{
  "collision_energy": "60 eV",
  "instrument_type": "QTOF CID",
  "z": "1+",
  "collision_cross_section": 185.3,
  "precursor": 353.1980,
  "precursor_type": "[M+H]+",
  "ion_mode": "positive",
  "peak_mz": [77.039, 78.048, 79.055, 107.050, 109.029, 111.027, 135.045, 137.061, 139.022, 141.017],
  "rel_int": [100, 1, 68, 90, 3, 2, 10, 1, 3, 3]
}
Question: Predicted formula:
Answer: C20H24N4O2
Question: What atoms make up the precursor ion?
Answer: C20H25N4O2+
Question: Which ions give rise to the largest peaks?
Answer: 135.045 C8H7O2+; 109.029 C6H5O2+; 107.050 C7H7O+; 79.055 C6H7+; 77.039 C6H5+
Question: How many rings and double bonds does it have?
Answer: 11
Question: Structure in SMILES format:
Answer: O=C(c1ccoc1C1CC1)N1CC(c2nc(C3CC3)n[nH]2)C(C2CC2)C1
